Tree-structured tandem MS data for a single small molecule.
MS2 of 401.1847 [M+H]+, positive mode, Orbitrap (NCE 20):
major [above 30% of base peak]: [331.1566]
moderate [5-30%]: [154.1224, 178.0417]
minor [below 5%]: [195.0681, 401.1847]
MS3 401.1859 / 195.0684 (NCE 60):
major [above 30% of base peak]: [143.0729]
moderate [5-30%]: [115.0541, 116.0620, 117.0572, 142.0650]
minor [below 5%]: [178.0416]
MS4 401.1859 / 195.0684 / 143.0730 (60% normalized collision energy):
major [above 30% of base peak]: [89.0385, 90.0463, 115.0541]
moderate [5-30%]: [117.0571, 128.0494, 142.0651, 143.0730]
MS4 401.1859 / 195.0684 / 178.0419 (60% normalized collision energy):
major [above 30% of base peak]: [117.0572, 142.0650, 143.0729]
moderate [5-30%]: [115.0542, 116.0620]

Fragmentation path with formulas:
C20H26ClN6O+, minus C10H14N4O gives C10H12ClN2+, minus ClH3N gives C10H9N+
C20H26ClN6O+, minus C10H14N4O gives C10H12ClN2+, minus H3N gives C10H9ClN+
formula: C20H25ClN6O
class: Indoles
smiles: O=C(CC1(Cn2cnnn2)CCCCC1)NCCc1c[nH]c2ccc(Cl)cc12
